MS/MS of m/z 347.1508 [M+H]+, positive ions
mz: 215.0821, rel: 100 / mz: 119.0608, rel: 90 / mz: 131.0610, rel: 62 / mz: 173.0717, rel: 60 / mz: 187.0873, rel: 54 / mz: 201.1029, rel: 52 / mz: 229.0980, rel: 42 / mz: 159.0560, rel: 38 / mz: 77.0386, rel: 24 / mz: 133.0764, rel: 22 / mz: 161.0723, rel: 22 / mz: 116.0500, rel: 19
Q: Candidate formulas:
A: C9H23FN6O5S (+0.2 ppm), C20H18N4O2 (+1.6 ppm), C9H20F2N6O6 (+6.6 ppm), C16H24ClFN2O3 (-7.0 ppm), C12H19FN6O5 (+9.9 ppm); 72 CHNOPSFCl formulas within 10 ppm
Q: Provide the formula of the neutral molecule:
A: C20H18N4O2
Q: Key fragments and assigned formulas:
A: 215.0821 C12H11N2O2+; 131.0610 C8H7N2+; 119.0608 C7H7N2+
Q: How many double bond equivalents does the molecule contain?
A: 14
Q: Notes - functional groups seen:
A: amide; nitrile; benzene ring
Q: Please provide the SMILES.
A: o1nc(-c2ccccc2)nc1CCCC(=O)Nc1ccc(CC#N)cc1
Q: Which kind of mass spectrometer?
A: Bruker timsTOF Pro 2
Q: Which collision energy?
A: 20/40/60 eV combined
Q: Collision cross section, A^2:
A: 187.4
